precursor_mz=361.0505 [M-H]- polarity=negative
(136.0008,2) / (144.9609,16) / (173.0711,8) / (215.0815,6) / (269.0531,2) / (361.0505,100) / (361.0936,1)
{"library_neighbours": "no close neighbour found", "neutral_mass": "362.0589", "candidate_formulas": "C10H13ClFN8O2P (+1.7 ppm), C9H17ClF5N2O3P (-2.1 ppm), C18H16Cl2N2O2 (-3.1 ppm), C12H18F3O5PS (+3.6 ppm), C10H17Cl2FN4O5 (+4.9 ppm); 78 CHNOPSFCl formulas within 5 ppm", "formula": "C18H16Cl2N2O2", "precursor_ion": "C18H15Cl2N2O2-", "fragments": "215.0815 C12H11N2O2-, 173.0711 C10H9N2O-, 144.9609 C6H3Cl2-", "smiles": "CC(=O)N1CCCc2ccc(NC(=O)c3ccc(Cl)cc3Cl)cc21", "instrument": "Orbitrap ID-X", "collision_energy": "NCE 20%"}
